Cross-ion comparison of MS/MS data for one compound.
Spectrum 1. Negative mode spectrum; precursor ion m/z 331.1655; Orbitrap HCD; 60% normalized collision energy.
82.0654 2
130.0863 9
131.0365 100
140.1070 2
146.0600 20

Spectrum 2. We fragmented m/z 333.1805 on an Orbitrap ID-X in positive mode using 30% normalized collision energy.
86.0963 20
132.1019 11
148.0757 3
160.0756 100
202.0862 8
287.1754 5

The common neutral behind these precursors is 332.1728 from 331.1655 as [M-H]-; 332.1732 from 333.1805 as [M+H]+.
{"formula": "C18H24N2O4", "fragments": "from the [M-H]- precursor, 146.0600 C9H8NO-, 131.0365 C8H5NO-, 130.0863 C6H12NO2-", "smiles": "COc1cccc2ccn(CCC(=O)NC(CC(C)C)C(=O)O)c12"}
